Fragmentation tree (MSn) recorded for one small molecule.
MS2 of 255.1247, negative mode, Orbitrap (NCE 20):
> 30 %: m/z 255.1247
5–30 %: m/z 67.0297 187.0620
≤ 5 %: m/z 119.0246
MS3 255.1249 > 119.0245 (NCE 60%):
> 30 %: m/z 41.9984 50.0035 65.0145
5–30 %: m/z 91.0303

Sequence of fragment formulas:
C14H15N4O- -(C8H12N2)-> C6H3N2O-
Question: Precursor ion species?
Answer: [M-H]-
Question: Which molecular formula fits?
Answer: C14H16N4O
Question: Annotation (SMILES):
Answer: O=C(Nc1ccncc1)c1ccnn1C1CCCC1
